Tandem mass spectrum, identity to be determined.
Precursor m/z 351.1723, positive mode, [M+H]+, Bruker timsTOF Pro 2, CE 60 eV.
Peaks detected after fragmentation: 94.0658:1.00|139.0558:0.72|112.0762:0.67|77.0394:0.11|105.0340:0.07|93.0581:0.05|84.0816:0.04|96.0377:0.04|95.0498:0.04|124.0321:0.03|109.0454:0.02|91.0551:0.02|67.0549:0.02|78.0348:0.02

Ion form [M+H]+; neutral M computed as 351.1723 - 1.0073 = 350.1650.
Accurate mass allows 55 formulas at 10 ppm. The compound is C18H23FN2O4 (+2.4 ppm, 8 rings plus double bonds).
Assign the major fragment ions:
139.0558 C8H8FO+, loss of C10H16N2O3
112.0762 C6H10NO+, loss of C12H14FNO3
105.0340 C7H5O+, loss of C11H19FN2O3
96.0377 C6H5F+, loss of C12H19N2O4
84.0816 C5H10N+, loss of C13H14FNO4
Fragment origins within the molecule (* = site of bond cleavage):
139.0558 *Cc1ccc(OC)c(F)c1
112.0762 *C1CC2OCCC2N1*
105.0340 *c1ccc(OC)c(*)c1
96.0377 *c1ccc(*)c(F)c1
The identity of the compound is c1(F)cc(CC(=O)N2C(C(=O)N(C)C)CC3OCCC32)ccc1OC, formula C18H23FN2O4.
